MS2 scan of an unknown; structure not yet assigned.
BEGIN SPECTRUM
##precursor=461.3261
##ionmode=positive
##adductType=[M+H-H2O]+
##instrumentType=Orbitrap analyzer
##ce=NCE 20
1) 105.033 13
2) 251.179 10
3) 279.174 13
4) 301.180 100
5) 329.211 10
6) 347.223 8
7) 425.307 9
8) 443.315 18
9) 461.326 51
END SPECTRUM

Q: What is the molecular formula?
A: C28H46O6
Q: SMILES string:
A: C1CC2(C)C(C(C)(O)C(O)CC(C)C(C)C)CCC2(O)C2=CC(=O)C3CC(O)C(O)CC3(C)C12
